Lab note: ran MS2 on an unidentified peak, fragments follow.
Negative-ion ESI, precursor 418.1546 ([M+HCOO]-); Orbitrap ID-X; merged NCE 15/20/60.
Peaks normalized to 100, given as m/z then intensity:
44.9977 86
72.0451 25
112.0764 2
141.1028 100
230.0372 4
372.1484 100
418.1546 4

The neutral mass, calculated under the [M+HCOO]- assumption, is 418.1546 - 44.9982 = 373.1564 Da.
Formula: C20H24ClN3O2, +1.9 ppm, RDBE 10 (one of 36 candidates at 5 ppm).
Sub-formulas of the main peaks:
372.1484 C20H23ClN3O2-, loss of formic acid from the adduct (CH2O2)
230.0372 C13H9ClNO-, loss of C8H16N2O3
141.1028 C7H13N2O-, loss of C14H12ClNO3
72.0451 C3H6NO-, loss of C18H19ClN2O3
Pieces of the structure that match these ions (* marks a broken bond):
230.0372 *C(=O)NC(C)c1ccc(Cl)c2ccccc12
141.1028 *N1CCCC(C(=O)NC)C1
ID: CNC(=O)C1CCCN(C(=O)NC(C)c2ccc(Cl)c3ccccc23)C1  FORMULA: C20H24ClN3O2
